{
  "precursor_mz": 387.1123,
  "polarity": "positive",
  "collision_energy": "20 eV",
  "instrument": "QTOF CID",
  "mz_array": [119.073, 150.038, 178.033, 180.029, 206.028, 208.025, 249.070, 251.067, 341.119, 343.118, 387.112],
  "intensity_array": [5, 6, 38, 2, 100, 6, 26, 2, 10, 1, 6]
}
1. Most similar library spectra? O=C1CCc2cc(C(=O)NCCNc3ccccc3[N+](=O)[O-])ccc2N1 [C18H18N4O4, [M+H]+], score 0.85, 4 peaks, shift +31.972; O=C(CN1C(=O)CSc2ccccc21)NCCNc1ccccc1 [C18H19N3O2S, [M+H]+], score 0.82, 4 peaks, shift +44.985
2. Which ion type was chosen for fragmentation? [M+H]+
3. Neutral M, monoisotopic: 386.1049
4. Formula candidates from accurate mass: C18H18N4O4S (+0.4 ppm), C13H22O13 (-2.6 ppm), C9H18F4N4O8 (-2.7 ppm), C20H19ClN2O4 (+4.4 ppm), C22H20ClFO3 (-9.0 ppm); 161 CHNOPSFCl formulas within 10 ppm
5. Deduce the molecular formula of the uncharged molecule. C18H18N4O4S
6. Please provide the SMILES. O=C(CN1C(=O)CSc2ccccc21)NCCNc1ccccc1[N+](=O)[O-]
